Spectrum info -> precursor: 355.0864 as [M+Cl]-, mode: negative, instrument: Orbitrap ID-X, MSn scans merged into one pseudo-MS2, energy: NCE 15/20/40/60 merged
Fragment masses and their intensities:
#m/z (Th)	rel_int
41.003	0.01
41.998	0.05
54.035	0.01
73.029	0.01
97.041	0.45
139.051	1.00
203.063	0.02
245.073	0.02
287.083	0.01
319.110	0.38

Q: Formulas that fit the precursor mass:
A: C16H17FN2O4 (-0.7 ppm), C11H18ClFN6O2 (+1.9 ppm), C9H17FN8O2S (-2.9 ppm), C17H18F2N2S (+3.5 ppm); 29 CHNOPSFCl formulas within 5 ppm
Q: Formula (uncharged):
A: C16H17FN2O4
Q: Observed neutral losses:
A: ClH (hydrogen chloride) to 319.110
Q: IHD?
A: 9
Q: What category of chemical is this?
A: Benzene and substituted derivatives / Halobenzenes
Q: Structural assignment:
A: COC(=O)C1C(c2cccc(F)c2)c2c([nH][nH]c2=O)CC1(C)O
